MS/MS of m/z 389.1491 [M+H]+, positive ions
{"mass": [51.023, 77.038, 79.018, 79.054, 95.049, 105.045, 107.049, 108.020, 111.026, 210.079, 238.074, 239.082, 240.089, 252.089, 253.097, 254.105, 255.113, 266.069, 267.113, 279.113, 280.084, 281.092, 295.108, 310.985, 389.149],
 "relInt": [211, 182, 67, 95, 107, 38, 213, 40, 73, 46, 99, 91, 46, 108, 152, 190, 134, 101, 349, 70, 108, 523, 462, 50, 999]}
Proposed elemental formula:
C23H20N2O4
Calculated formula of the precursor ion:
C23H21N2O4+
Key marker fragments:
77.038 = phenyl
Predicted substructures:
amide; methoxy; benzene ring
Structure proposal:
COc1ccc2oc(-c3cccc(NC(=O)COc4ccccc4)c3C)nc2c1
Instrument:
Orbitrap ID-X, MSn scans merged into one pseudo-MS2
Energy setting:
merged NCE 20/40/45/60
